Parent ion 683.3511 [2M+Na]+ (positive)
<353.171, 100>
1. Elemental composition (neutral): C16H22N6O2
2. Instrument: Bruker timsTOF Pro 2
3. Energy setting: 20/40/60 eV combined
4. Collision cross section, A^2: 264.0
